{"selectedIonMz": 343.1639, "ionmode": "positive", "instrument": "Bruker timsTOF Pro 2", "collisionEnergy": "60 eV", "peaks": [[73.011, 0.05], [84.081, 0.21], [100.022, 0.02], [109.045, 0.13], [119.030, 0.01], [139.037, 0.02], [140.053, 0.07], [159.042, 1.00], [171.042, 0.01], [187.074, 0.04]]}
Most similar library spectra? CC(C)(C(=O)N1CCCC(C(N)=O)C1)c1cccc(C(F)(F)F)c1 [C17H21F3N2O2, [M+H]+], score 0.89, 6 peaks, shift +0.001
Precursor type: [M+H]+
MolecularFormula: C17H21F3N2O2
What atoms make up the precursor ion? C17H22F3N2O2+
2D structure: CC(C)(C(=O)NC1CCCCNC1=O)c1cccc(C(F)(F)F)c1
